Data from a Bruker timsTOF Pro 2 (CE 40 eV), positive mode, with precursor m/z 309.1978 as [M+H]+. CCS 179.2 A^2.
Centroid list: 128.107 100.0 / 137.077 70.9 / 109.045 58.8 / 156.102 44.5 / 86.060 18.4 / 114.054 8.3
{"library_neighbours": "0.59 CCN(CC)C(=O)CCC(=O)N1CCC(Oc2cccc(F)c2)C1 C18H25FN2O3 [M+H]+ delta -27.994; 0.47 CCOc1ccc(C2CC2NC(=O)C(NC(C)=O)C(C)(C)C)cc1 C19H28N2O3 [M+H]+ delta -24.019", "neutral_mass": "308.1900", "candidate_formulas": "C10H25FN8S (-0.5 ppm), C17H25FN2O2 (+1.7 ppm), C15H30FO3P (-3.7 ppm), C16H30ClFO2 (-4.3 ppm), C12H28N4O3S (+7.5 ppm); 15 CHNOPSFCl formulas within 10 ppm", "formula": "C17H25FN2O2", "fragments": "137.077 C9H10F+; 128.107 C7H14NO+; 109.045 C7H6F+", "smiles": "CCCNC(=O)CCCC(=O)NC(C)(C)c1ccc(F)cc1"}
